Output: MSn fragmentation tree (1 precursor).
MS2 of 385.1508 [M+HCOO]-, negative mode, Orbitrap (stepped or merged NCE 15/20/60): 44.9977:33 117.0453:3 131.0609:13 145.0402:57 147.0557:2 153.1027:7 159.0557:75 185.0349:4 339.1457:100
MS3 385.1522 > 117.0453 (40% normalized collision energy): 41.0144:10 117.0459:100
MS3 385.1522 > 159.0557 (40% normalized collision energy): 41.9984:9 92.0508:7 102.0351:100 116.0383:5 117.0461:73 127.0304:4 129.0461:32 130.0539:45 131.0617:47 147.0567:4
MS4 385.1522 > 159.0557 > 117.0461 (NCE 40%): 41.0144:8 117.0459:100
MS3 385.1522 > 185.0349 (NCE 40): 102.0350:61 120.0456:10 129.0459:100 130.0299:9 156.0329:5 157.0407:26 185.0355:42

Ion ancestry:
C19H21N4O5- -(C12H16N2O5)-> C7H5N2-
C19H21N4O5- -(C10H14N2O4)-> C9H7N2O- -(C2H2O)-> C7H5N2-
C19H21N4O5- -(C9H16N2O3)-> C10H5N2O2-
Formula: C18H20N4O3
Smiles: C(=O)(NC1CC1)C1CCCN1C(=O)Cn1c(=O)cnc2ccccc21
